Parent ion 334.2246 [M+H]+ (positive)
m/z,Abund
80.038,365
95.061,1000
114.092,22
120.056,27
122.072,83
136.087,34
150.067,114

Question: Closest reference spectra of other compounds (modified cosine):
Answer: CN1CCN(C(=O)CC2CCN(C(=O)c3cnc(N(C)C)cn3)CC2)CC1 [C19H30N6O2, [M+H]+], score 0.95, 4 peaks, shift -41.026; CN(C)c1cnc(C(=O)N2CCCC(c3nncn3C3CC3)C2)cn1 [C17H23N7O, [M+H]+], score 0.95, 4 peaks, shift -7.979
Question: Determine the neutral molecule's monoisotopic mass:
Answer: 333.2165
Question: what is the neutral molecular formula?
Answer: C17H27N5O2
Question: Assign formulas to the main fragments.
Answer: 150.067 C7H8N3O+; 122.072 C6H8N3+; 80.038 C4H4N2+
Question: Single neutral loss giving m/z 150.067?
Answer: C10H20N2O
Question: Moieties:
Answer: amide, tertiary amine, morpholine
Question: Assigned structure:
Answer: CN1CCOC(CN(CC2CC2)C(=O)c2cnc(N(C)C)cn2)C1
Question: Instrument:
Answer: Bruker timsTOF Pro 2
Question: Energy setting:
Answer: 60 eV
Question: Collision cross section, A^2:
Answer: 182.0
